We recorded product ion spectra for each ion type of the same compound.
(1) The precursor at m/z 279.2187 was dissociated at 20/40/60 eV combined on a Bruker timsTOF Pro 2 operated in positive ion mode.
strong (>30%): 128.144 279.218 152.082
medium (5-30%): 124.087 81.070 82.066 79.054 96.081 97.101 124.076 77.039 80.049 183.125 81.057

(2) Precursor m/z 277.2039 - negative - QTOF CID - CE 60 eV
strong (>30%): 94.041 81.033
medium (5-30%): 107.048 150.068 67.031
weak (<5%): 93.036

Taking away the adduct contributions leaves 278.2114 from 279.2187 as [M+H]+; 278.2112 from 277.2039 as [M-H]-.
Empirical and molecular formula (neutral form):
C15H26N4O
Major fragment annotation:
from the [M+H]+ precursor, 152.082 C7H10N3O+, 128.144 C8H18N+, 124.087 C6H10N3+, 82.066 C5H8N+, 81.070 C6H9+
Elucidated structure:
c1[nH]nnc1CCCCC(=O)N(C)C1CCC(C)CC1
